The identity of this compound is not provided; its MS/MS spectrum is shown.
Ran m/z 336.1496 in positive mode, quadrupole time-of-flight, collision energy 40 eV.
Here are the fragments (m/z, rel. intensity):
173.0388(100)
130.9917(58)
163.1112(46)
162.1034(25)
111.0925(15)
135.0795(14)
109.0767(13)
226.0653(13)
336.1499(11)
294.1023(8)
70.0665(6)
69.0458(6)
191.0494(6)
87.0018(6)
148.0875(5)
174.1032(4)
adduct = [M+H]+
formula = C15H21N5O2S
smiles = Cc1nc(NS(=O)(=O)c2cn(C(C)C)cn2)nc2c1CCCC2
name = N-(4-methyl-5,6,7,8-tetrahydroquinazolin-2-yl)-1-(propan-2-yl)-1H-imidazole-4-sulfonamide
